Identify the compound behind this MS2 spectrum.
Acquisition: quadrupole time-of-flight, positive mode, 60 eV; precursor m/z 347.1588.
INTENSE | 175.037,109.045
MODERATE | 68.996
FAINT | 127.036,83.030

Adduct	[M+H]+
Formula	C16H21F3N2O3
Smiles	CC(NC(=O)N(C)Cc1ccc(OC(F)(F)F)cc1)C1CCCO1
